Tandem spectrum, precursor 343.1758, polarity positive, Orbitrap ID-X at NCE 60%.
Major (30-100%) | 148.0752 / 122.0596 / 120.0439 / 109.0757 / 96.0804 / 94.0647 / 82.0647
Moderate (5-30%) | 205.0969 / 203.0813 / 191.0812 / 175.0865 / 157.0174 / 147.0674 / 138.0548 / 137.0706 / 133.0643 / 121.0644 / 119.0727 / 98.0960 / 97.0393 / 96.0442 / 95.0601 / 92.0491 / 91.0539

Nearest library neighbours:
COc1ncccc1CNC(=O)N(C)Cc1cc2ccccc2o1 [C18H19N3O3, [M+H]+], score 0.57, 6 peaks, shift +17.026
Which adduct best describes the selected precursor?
[M+H]+
Top-ranked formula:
C18H22N4O3
Product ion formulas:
148.0752 C9H10NO+, 137.0706 C7H9N2O+, 122.0596 C7H8NO+, 120.0439 C7H6NO+, 109.0757 C6H9N2+, 96.0804 C6H10N+, 94.0647 C6H8N+, 82.0647 C5H8N+
Please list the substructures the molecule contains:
amide, benzene ring
Putative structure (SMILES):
C(=O)(Cc1cccn1C)NN=C(CC)c1ccc(OCC(N)=O)cc1
